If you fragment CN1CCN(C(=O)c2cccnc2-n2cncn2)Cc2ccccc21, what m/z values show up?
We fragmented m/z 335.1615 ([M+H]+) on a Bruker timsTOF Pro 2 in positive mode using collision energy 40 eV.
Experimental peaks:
118.041 -> I=0.021, 131.073 -> I=0.052, 132.081 -> I=0.025, 145.051 -> I=0.101, 146.035 -> I=0.085, 146.097 -> I=0.067, 147.096 -> I=0.023, 159.067 -> I=0.041, 162.116 -> I=0.067, 172.062 -> I=0.180, 173.047 -> I=1.000, 189.078 -> I=0.049, 216.089 -> I=0.101
CCS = 172.5
